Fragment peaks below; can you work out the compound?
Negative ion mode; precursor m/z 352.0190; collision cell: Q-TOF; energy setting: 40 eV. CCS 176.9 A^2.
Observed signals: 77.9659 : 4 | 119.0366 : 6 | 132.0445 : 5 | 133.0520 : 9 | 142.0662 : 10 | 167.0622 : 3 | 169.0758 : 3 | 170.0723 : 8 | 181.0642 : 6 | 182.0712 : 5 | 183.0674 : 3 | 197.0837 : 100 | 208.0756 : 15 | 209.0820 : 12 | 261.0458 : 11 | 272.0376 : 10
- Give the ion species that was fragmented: [M-H]-
- Deduce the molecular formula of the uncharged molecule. C12H11N5O4S2
- Predicted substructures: aniline nitrogen, sulfonamide, benzene ring, pyridine
- What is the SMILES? NS(=O)(=O)c1ccc(S(=O)(=O)Nc2ccc3nncn3c2)cc1
